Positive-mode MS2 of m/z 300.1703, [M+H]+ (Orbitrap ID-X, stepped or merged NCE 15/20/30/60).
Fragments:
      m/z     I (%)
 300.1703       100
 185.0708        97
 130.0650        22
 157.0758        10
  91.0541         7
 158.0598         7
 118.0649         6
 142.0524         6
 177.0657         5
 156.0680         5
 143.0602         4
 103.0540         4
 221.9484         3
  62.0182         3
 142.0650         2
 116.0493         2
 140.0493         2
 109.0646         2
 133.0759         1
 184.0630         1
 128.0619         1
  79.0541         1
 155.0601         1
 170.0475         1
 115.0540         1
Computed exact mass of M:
299.1634
Q: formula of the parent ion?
C17H22N3O2+
Which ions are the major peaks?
185.0708 C11H9N2O+, 157.0758 C10H9N2+, 91.0541 C7H7+
Calculated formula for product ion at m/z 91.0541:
C7H7+
Interpret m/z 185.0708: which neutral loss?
C6H13NO
Chemical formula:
C17H21N3O2
How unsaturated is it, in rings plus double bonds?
9
Identify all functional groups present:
amide, benzene ring, pyrazole
Please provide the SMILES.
c1(-n2cc(C(=O)NCC3CCCOC3)cn2)ccccc1C
